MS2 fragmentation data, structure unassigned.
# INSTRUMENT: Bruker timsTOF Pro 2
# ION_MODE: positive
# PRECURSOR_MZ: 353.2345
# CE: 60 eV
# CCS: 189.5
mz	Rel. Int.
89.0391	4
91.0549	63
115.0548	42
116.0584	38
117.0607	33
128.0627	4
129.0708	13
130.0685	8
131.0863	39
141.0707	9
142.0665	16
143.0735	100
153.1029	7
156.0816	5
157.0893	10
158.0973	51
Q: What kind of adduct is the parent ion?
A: [M+H]+
Q: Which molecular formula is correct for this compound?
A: C21H28N4O
Q: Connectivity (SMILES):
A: CCc1nnc(C2CCCN(Cc3ccccc3C(C)(C)C#N)C2C)o1
